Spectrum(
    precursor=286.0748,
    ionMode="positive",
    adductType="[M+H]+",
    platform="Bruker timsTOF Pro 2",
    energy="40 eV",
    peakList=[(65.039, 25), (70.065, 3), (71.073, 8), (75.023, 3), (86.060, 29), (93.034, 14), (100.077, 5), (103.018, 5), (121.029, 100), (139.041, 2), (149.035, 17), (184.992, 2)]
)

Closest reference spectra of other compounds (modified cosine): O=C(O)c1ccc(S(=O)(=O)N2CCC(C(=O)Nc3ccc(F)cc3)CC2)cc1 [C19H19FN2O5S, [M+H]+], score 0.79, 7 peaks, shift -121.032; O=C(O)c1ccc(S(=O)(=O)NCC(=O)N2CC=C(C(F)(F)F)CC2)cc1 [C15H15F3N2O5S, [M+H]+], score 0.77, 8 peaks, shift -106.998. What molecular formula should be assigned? C12H15NO5S. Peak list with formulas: 121.029 C7H5O2+; 93.034 C6H5O+; 86.060 C4H8NO+; 71.073 C4H9N+; 65.039 C5H5+. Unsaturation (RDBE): 6. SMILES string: CC1COCCN1S(=O)(=O)c1ccc(C(=O)O)cc1.
